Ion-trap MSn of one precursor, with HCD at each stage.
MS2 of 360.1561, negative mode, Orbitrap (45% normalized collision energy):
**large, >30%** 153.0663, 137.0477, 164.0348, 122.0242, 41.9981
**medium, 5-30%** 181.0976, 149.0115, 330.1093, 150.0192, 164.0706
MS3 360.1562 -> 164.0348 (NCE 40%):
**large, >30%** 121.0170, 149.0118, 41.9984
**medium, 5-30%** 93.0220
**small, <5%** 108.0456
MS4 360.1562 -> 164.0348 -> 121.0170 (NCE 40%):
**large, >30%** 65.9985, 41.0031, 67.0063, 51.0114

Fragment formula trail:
C18H22N3O5- -(C10H16N2O2)-> C8H6NO3- -(C2H3O)-> C6H3NO2-
Fragmented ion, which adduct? [M-H]-. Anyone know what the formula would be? C18H23N3O5. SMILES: COc1ccc(NC(=O)C(C)N2C(=O)NC3(CCCC3)C2=O)cc1OC.
